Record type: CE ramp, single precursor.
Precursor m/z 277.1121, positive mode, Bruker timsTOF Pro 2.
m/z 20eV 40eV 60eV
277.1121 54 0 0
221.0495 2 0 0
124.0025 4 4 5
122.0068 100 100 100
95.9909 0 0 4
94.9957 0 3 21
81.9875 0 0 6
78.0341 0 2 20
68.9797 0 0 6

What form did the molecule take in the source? [M+H]+
Which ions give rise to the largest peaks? 122.0068 C6H4NS+, 94.9957 C5H3S+
Formula: C13H16N4OS
Structure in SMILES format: CC(C)(C)Cc1nnc(NCc2cc(C#N)cs2)o1
